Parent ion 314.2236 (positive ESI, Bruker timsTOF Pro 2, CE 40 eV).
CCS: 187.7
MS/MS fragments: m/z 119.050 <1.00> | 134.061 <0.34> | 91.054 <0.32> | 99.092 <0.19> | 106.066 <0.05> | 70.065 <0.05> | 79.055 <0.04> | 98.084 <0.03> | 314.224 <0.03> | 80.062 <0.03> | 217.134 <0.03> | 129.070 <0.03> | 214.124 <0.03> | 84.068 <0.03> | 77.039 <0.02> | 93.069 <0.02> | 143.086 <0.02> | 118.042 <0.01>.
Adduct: [M+H]+
Formula: C19H27N3O
Rdbe: 8
Smiles: C1(NC(=O)c2cccc(CN3CCN(C)CC3)c2)CC=CCC1
